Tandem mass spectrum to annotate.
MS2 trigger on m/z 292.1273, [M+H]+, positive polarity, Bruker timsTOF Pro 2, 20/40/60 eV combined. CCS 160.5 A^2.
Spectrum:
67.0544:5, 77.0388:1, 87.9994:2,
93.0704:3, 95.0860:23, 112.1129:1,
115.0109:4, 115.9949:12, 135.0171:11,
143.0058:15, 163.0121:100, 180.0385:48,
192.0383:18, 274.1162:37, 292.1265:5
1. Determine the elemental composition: C12H16F3N3O2
2. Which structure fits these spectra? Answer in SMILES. O=C(NCC1CCCCC1O)c1nc[nH]c1C(F)(F)F
